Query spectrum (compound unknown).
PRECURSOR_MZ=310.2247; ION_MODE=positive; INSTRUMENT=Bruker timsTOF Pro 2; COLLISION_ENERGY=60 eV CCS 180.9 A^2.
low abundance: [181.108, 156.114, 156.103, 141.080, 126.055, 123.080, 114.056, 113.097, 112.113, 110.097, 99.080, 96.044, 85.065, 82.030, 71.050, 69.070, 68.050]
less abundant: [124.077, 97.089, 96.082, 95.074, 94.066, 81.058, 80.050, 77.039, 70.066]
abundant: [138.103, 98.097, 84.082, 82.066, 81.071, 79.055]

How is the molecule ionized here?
[M+H]+
Top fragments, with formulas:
138.103 C7H12N3+; 98.097 C6H12N+; 84.082 C5H10N+; 82.066 C5H8N+; 81.071 C6H9+
Write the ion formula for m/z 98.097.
C6H12N+
Identify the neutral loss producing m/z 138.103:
C8H16N2O2
What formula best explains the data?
C15H27N5O2
Degree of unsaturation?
5
Molecular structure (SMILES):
COC1CCN(C(=O)NCc2n[nH]c(C(C)(C)C)n2)CC1C
